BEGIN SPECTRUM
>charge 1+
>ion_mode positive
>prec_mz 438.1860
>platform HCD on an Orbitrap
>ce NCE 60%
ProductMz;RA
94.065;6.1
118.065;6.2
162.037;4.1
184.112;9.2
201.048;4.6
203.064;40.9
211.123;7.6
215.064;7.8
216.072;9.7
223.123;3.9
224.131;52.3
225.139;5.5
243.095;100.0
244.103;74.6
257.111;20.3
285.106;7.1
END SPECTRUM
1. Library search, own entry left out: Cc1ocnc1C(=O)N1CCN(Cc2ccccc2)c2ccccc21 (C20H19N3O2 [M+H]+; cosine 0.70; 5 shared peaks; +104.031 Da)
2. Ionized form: [M+H]+
3. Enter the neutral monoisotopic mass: 437.1773
4. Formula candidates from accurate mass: C21H34ClF2NS2 (-0.5 ppm), C19H30F2NO6P (+1.9 ppm), C15H29FN7O3PS (+3.0 ppm), C19H33FNO5PS (-3.2 ppm), C24H27N3O3S (+3.2 ppm); 83 CHNOPSFCl formulas within 5 ppm
5. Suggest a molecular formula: C24H27N3O3S
6. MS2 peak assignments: 244.103 C14H16N2S+, 243.095 C14H15N2S+, 203.064 C11H11N2S+
7. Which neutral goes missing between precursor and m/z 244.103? C10H12NO3
8. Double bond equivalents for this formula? 13
9. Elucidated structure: COc1ccc(OC)c(NC(=O)CSC2=NC3(CCCC3)N=C2c2ccc(C)cc2)c1
